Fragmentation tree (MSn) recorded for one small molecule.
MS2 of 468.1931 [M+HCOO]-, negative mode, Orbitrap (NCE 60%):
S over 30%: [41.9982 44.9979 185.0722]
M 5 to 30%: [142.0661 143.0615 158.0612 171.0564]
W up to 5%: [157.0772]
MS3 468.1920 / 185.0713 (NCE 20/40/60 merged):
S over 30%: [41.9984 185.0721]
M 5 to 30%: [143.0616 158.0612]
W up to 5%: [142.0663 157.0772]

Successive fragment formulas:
C28H26N3O4-, minus C17H17NO3 gives C11H9N2O-
Give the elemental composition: C27H25N3O2. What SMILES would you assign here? O=C(Cn1cnc(-c2ccccc2)cc1=O)NCCC(c1ccccc1)c1ccccc1.
